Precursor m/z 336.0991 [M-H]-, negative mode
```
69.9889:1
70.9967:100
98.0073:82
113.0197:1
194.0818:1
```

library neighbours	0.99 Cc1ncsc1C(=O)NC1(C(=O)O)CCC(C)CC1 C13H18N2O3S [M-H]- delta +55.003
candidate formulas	C11H20F4NO4P (-0.7 ppm), C16H17F2N3OS (+1.0 ppm), C14H19F3NO3P (+2.7 ppm), C16H14F3N3O2 (+7.6 ppm), C14H19N5OS2 (+9.7 ppm); 72 CHNOPSFCl formulas within 10 ppm
formula	C16H17F2N3OS
fragments	98.0073 C4H4NS-
smiles	Cc1ncsc1C(=O)NC1CCN(C)C1c1ccc(F)c(F)c1
instrument	Bruker timsTOF Pro 2
collision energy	40 eV
ccs	176.9
